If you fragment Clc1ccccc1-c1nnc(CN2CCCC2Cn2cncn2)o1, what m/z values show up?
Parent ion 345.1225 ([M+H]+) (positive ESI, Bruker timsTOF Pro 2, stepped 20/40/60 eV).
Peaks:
strong (>30%): 96.0811 [C6H10N+] 165.1139 [C8H13N4+] 276.0902 [C14H15ClN3O+]
medium (5-30%): 139.0868 345.1233 [C16H18ClN6O+]
weak (<5%): 68.0495 [C4H6N+] 84.0815 [C5H10N+] 94.0657 [C6H8N+] 135.0914
Collision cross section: 180.5
